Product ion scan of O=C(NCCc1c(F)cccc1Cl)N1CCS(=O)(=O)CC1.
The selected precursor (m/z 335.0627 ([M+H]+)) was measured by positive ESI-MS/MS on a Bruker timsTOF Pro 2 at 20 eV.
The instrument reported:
m/z = 136.0395; 136.0432; 143.0072; 157.0182; 157.0219; 157.0342; 159.0236
int = 14; 100; 3; 11; 2; 3; 4
